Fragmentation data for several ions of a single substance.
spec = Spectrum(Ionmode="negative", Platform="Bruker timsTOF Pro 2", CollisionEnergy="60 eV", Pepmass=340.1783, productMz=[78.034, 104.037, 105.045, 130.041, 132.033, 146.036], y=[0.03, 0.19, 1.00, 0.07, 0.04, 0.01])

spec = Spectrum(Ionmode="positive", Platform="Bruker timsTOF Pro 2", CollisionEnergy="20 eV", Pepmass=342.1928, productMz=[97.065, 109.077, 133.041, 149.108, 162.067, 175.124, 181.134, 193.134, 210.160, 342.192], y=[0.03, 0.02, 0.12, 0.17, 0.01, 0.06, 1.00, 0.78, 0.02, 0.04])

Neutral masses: 341.1856 from 340.1783 as [M-H]-, 341.1855 from 342.1928 as [M+H]+.
Deduce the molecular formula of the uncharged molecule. C18H23N5O2
Which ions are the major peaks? from the [M+H]+ precursor, 193.134 C11H17N2O+, 181.134 C10H17N2O+, 175.124 C11H15N2+, 149.108 C9H13N2+, 133.041 C7H5N2O+
Compound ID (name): 5-cyano-N-{[(2R,3S)-2-(1-ethyl-1H-pyrazol-4-yl)oxan-3-yl]methyl}-2-methyl-1H-pyrrole-3-carboxamide
Q: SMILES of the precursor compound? CCn1cc(C2OCCCC2CNC(=O)c2cc(C#N)[nH]c2C)cn1
